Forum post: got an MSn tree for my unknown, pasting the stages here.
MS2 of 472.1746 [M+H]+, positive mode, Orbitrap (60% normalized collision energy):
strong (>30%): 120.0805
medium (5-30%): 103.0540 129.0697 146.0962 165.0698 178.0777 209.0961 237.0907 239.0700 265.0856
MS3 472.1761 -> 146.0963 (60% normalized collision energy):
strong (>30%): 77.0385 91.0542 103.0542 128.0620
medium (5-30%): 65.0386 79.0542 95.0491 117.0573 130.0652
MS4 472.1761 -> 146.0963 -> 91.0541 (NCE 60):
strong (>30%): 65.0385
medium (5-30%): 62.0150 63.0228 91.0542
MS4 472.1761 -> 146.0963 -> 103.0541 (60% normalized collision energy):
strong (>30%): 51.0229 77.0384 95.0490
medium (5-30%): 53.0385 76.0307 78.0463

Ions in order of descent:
C28H26NO6+ -(C18H14O6)-> C10H12N+ -(C3H5N)-> C7H7+
C28H26NO6+ -(C18H14O6)-> C10H12N+ -(C2H5N)-> C8H7+
1. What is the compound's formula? C28H25NO6
2. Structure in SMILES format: COC(=O)C(Cc1ccccc1)NC(=O)C(C)Oc1ccc2c(-c3ccccc3)cc(=O)oc2c1
3. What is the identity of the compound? EiM07-19709
